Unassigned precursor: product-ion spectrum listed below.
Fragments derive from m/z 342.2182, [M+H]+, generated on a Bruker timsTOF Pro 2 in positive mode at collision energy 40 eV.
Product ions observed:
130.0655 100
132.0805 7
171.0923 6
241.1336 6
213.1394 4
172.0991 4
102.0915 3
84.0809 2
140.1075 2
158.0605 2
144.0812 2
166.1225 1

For [M+H]+ the neutral molecule weighs 342.2182 - 1.0073 = 341.2109.
Against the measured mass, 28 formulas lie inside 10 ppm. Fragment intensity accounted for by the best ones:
C13H27N9S -0.3 ppm, 83%
C20H27N3O2 +1.7 ppm, 100%
C13H24FN9O +6.3 ppm, 94%
C15H25F2N7 -8.9 ppm, 83%
C16H23N9 +9.6 ppm, 95%
Given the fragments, C20H27N3O2 is the most plausible formula (+1.7 ppm; RDBE 9).
Proposed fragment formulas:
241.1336 C15H17N2O+, loss of C5H11NO
213.1394 C14H17N2+, loss of C6H11NO2
172.0991 C11H12N2+, loss of C9H16NO2
171.0923 C11H11N2+, loss of C9H17NO2
132.0805 C9H10N+, loss of C11H18N2O2
130.0655 C9H8N+, loss of C11H20N2O2
102.0915 C5H12NO+, loss of C15H16N2O
Fragment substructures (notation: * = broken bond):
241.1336 *C1CCN(C(=O)Cn2ccc3ccccc32)CC1
132.0805 *Cn1ccc2ccccc21
130.0655 *Cn1ccc2ccccc21
102.0915 *N1CCOC(C)C1
What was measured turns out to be CC1CN(C2CCN(C(=O)Cn3ccc4ccccc43)CC2)CCO1, i.e. C20H27N3O2.
